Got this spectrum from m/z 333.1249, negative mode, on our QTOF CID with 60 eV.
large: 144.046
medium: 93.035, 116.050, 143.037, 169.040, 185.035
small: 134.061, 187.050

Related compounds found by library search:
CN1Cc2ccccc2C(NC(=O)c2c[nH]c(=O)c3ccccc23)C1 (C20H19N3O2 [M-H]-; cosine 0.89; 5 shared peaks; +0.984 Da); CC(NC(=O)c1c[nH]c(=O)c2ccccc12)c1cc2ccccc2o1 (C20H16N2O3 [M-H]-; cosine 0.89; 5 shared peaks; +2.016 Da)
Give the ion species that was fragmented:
[M-H]-
Formulas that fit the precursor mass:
C13H23F4O3P (+0.2 ppm), C20H18N2O3 (+1.3 ppm), C11H24ClFN2O6 (+4.4 ppm); 65 CHNOPSFCl formulas within 10 ppm
MolecularFormula:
C20H18N2O3
Major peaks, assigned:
169.040 C10H5N2O-, 144.046 C9H6NO-, 143.037 C9H5NO-, 116.050 C8H6N-, 93.035 C6H5O-
Which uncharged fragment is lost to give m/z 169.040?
C10H12O2
Count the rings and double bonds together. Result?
13
Give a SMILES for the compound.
CC1(NC(=O)c2c[nH]c(=O)c3ccccc23)CCOc2ccccc21
